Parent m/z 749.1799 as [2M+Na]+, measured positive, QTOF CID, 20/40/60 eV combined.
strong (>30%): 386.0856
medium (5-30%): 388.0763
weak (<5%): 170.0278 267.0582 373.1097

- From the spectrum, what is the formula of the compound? C15H19F2NO5S
- Deduced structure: CC(C)(C(=O)O)C1(O)CCN(S(=O)(=O)c2cc(F)cc(F)c2)CC1
- Which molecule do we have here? 2-[1-(3,5-difluorobenzenesulfonyl)-4-hydroxypiperidin-4-yl]-2-methylpropanoic acid
